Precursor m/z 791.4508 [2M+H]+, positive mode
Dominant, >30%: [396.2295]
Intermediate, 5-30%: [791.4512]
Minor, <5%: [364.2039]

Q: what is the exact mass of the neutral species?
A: 395.2209
Q: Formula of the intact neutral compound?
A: C23H29N3O3
Q: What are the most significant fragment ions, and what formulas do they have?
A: 396.2295 C23H30N3O3+
Q: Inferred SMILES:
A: COCc1ccccc1CNC(=O)NCc1ccc(C(=O)N2CCCCC2)cc1
Q: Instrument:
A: Bruker timsTOF Pro 2
Q: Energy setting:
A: 20 eV
Q: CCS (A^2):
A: 274.4
